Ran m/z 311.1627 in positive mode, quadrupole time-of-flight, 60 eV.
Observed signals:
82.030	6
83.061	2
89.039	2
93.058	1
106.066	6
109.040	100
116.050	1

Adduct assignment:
[M+H]+
Anyone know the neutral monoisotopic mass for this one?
310.1542
Can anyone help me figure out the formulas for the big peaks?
109.040 C5H5N2O+; 106.066 C7H8N+
What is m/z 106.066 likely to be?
C7H8N+
Write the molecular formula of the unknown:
C16H18N6O
How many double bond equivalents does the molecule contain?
11
Structure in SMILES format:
Cc1nn(C(C)C)cc1C(=O)Nc1cccc(-c2cn[nH]n2)c1
